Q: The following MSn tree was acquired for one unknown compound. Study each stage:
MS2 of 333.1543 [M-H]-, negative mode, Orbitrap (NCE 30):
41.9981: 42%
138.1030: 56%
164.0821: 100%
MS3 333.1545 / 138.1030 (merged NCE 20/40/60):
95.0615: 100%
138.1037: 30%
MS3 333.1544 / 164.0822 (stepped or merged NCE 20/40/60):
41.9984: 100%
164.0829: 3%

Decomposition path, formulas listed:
C14H20F3N4O2-, minus C7H8F3NO2 gives C7H12N3-
C14H20F3N4O2-, minus C6H10F3NO gives C8H10N3O-
Identify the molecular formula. C14H21F3N4O2. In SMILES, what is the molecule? Cc1cc(CC(C)NC(=O)N2CCC(O)(C(F)(F)F)CC2)n[nH]1.
